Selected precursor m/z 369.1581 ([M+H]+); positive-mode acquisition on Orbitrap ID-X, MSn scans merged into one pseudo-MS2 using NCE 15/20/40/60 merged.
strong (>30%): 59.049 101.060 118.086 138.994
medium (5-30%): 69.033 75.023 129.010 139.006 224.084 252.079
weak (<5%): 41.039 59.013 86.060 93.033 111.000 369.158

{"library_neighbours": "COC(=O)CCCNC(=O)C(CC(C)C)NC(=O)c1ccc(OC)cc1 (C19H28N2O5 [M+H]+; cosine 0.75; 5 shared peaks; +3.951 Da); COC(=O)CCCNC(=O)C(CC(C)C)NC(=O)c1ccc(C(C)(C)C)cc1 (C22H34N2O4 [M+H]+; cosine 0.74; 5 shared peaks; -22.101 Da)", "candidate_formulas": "C18H25ClN2O4 (+1.5 ppm), C16H27ClF2N2OS (+2.1 ppm), C14H18F2N8O2 (-3.4 ppm); 39 CHNOPSFCl formulas within 5 ppm", "formula": "C18H25ClN2O4", "smiles": "COC(=O)CCCNC(=O)C(CC(C)C)NC(=O)c1ccc(Cl)cc1"}
